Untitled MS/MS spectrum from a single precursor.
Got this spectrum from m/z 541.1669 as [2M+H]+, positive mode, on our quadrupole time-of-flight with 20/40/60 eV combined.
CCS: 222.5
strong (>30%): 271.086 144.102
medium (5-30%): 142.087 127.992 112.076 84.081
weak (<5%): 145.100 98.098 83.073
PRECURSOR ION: C20H29N8O6S2+
FRAGMENTS: 271.086 C10H15N4O3S+, 144.102 C7H14NO2+, 127.992 C3H2N3OS+, 112.076 C6H10NO+, 84.081 C5H10N+
FORMULA: C10H14N4O3S
GROUPS: ester; methoxy; urea; pyrrolidine
NAME: methyl 3-methyl-1-[(1,3,4-thiadiazol-2-yl)carbamoyl]pyrrolidine-3-carboxylate
SMILES: O(C)C(=O)C1(C)CCN(C(=O)Nc2nncs2)C1
